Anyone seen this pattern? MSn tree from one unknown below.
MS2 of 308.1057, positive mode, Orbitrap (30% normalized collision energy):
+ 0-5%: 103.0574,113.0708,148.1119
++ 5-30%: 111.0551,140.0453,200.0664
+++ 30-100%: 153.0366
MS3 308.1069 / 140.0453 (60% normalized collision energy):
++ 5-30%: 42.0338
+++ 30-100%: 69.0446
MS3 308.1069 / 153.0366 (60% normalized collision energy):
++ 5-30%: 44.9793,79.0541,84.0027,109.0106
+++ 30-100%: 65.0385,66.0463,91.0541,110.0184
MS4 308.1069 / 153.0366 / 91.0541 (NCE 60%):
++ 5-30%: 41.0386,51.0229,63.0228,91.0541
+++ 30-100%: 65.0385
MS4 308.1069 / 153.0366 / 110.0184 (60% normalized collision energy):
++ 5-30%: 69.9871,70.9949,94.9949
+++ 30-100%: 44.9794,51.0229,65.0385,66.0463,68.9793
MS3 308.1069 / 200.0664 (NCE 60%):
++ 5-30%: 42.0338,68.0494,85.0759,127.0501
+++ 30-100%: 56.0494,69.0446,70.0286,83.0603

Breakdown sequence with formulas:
C14H18N3O3S+, minus C9H12OS gives C5H6N3O2+
C14H18N3O3S+, minus C6H9N3O2 gives C8H9OS+, minus CH2OS gives C7H7+
C14H18N3O3S+, minus C6H9N3O2 gives C8H9OS+, minus C2H3O gives C6H6S+
adduct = [M+H]+
formula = C14H17N3O3S
smiles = CCc1sc(C(=O)N2CCN3C(=O)NC(=O)C3C2)cc1C
